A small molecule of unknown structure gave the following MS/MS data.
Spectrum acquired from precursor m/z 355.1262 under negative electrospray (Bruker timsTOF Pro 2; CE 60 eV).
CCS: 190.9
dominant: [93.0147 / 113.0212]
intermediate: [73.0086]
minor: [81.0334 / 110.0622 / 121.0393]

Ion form [M-H]-; neutral M computed as 355.1262 + 1.0073 = 356.1335.
Candidate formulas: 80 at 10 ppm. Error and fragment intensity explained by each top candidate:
C20H18F2N2O2 -0.4 ppm, 100%
C10H16F4N8O2 +0.7 ppm, 100%
C15H24N4O2S2 -1.7 ppm, 100%
C13H18F2N8S -2.4 ppm, 100%
Fragment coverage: C20H18F2N2O2 equals C10H16F4N8O2. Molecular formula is C20H18F2N2O2 (-0.4 ppm, RDBE 12).
My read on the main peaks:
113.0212 C6H3F2-, loss of C14H14N2O2
93.0147 C6H2F-, loss of C14H15FN2O2
73.0086 C6H-, loss of C14H16F2N2O2
The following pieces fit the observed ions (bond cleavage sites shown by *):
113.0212 *c1cc(F)cc(F)c1
Confirmed: CC(C)(CNC(=O)c1cc(F)cc(F)c1)c1coc(-c2ccccc2)n1 (C20H18F2N2O2).
